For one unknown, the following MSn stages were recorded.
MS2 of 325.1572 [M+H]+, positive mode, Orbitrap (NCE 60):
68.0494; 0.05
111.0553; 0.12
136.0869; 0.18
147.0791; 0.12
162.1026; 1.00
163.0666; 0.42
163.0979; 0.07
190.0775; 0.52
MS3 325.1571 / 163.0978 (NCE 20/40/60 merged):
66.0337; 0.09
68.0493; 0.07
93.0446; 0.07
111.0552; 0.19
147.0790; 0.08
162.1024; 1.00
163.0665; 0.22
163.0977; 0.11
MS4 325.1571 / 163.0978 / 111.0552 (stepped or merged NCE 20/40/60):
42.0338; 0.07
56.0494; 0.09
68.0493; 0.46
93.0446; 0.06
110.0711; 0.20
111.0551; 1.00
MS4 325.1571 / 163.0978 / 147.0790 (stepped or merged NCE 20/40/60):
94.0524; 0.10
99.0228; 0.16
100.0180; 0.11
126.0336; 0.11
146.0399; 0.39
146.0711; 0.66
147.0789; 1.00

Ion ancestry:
C17H18FN6+, minus C9H7FN2 gives C8H11N4+, minus H2N gives C8H9N3+
{"formula": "C17H17FN6", "smiles": "Cc1ccnc(N2CCN(c3ncnc4cc(F)ccc34)CC2)n1"}
